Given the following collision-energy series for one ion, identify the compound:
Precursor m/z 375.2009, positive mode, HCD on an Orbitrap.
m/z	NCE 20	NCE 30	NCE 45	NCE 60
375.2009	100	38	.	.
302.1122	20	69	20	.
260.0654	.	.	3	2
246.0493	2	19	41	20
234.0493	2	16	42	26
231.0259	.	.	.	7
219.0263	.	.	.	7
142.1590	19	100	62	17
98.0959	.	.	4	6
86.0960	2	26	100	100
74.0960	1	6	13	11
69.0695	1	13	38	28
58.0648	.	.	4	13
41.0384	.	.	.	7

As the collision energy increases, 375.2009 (C20H28FN4S+) gives way to 86.0960 (C5H12N+) as the dominant ion.
adduct: [M+H]+
fragments: 302.1122 C16H17FN3S+, 246.0493 C12H9FN3S+, 234.0493 C11H9FN3S+, 142.1590 C9H20N+, 86.0960 C5H12N+, 74.0960 C4H12N+, 69.0695 C5H9+, 58.0648 C3H8N+
formula: C20H27FN4S
smiles: CCN(CC)CCCC(C)Nc1c(C#N)c(SC)nc2ccc(F)cc12
